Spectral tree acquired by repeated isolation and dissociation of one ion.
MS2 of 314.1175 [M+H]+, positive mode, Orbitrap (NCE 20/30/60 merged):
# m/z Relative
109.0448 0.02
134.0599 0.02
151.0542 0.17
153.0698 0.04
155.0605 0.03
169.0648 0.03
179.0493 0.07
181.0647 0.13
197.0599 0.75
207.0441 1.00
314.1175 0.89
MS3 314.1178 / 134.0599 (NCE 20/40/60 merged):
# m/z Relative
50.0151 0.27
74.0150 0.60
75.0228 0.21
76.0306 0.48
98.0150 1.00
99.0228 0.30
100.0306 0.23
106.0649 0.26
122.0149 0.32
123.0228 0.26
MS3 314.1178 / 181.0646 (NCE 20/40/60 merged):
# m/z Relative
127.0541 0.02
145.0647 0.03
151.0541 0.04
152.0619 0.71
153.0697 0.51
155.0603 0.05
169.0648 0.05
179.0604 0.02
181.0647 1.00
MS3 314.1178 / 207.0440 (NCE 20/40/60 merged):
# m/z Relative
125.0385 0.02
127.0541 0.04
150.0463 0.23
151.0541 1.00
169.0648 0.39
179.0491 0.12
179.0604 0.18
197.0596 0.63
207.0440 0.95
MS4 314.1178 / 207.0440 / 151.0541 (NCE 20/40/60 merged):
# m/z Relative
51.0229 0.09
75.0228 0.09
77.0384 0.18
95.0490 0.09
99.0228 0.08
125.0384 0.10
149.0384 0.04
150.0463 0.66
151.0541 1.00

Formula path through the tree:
C21H16NO2+, minus C13H8O gives C8H8NO+
C21H16NO2+, minus C8H7NO gives C13H9O+
C21H16NO2+, minus C7H9N gives C14H7O2+, minus C2O2 gives C12H7+
Predicted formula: C21H15NO2
Q: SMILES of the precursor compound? Cc1ccc(NC(=O)c2cccc3c2-c2ccccc2C3=O)cc1
Name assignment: n-(4-methylphenyl)-9-oxo-9h-fluorene-4-carboxamide
